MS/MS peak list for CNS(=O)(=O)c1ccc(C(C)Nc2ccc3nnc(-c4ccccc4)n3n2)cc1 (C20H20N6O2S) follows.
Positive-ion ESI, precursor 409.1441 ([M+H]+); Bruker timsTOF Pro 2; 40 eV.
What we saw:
strong (>30%): 212.094 [C11H10N5+] 409.145 [C20H21N6O2S+]
medium (5-30%): 211.086 134.097 315.147 [C19H17N5+] 314.140 [C19H16N5+]
weak (<5%): 197.083 [C11H9N4+] 198.059 [C9H12NO2S+]
CCS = 193.2
